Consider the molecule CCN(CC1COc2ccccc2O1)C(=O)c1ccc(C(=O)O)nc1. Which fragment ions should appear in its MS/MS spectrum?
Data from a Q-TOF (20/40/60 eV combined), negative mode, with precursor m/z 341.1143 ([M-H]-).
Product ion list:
78.036[6]  108.022[100]
109.030[58]  149.072[20]
214.051[7]  269.130[2]
297.125[48]  341.115[90]
CCS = 194.4
